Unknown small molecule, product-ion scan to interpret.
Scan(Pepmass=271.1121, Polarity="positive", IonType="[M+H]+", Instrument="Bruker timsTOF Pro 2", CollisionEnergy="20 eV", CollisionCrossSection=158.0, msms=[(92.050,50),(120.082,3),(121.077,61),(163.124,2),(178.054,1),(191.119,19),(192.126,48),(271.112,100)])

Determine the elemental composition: C12H18N2O3S. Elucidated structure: CN(Cc1cccnc1)C(=O)C(C)(C)S(C)(=O)=O.
